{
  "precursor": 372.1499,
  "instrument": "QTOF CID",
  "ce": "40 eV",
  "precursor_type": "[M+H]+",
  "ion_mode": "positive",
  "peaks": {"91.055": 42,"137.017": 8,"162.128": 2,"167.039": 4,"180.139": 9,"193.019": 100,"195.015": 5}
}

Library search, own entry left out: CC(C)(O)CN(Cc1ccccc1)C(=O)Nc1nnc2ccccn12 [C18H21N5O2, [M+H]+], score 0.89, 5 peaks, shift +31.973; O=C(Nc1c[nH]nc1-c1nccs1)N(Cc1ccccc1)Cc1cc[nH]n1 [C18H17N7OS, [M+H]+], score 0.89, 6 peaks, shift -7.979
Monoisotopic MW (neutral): 371.1416
Anyone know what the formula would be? C18H21N5O2S
Peak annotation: 193.019 C7H5N4OS+; 180.139 C11H18NO+; 167.039 C6H7N4S+; 91.055 C7H7+
What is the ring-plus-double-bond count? 11
Molecular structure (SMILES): CCC(O)CN(Cc1ccccc1)C(=O)Nc1c[nH]nc1-c1nccs1
What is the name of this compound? 1-benzyl-1-(2-hydroxybutyl)-3-[3-(1,3-thiazol-2-yl)-1H-pyrazol-4-yl]urea
